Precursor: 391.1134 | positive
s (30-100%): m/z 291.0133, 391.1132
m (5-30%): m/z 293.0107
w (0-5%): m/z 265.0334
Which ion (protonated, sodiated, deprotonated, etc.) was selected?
[M+H]+
Provide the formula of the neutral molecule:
C18H23BrN4O
Identify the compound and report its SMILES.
Cc1nn(Cc2cccc(Br)c2)c(C)c1C(=O)N1CCCC(N)C1
Molecule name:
1-{1-[(3-bromophenyl)methyl]-3,5-dimethyl-1H-pyrazole-4-carbonyl}piperidin-3-amine
Instrument:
Bruker timsTOF Pro 2
CE:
20 eV
CCS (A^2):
189.7
